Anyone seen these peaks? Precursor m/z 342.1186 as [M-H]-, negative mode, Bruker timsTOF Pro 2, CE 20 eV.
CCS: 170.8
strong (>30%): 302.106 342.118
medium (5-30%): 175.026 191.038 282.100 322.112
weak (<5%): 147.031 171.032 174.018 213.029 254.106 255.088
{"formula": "C14H16F3N5O2", "smiles": "O=C(Cn1[nH]cc2c(=O)ncnc1-2)N(CC(F)(F)F)C1CCCC1"}
